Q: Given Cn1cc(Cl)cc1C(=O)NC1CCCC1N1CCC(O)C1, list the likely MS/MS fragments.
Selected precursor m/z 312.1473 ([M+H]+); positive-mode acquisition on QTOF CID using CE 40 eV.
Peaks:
Ion m/z	abundance	label
67.055	0.02	C5H7+
114.011	0.04	C5H5ClN+
116.027	0.23	C5H7ClN+
142.006	1.00	C6H5ClNO+
154.123	0.02	C9H16NO+
159.033	0.12	C6H8ClN2O+
225.079	0.13	C11H14ClN2O+
Ion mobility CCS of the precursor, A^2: 176.1
